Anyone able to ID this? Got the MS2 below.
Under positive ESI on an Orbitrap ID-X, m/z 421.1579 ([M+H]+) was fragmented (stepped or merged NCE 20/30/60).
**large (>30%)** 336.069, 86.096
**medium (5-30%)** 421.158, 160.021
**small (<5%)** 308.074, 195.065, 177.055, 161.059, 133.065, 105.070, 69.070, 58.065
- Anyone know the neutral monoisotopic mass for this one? 420.1508
- Major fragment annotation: 336.069 C19H14NO3S+, 308.074 C18H14NO2S+, 86.096 C5H12N+, 58.065 C3H8N+
- Annotate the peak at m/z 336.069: C19H14NO3S+
- Name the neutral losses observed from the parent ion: C5H11N (piperidine) to 336.069
- Anyone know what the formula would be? C24H24N2O3S
- Rings/DBs: 14
- Class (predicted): Organoheterocyclic compounds > Benzopyrans > 1-benzopyrans
- Functional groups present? phenol, tertiary amine, benzene ring, piperidine, thiazole
- Compound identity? SZL P1-41
- Deduced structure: CCc1cc2c(=O)c(-c3nc4ccccc4s3)coc2c(CN2CCCCC2)c1O
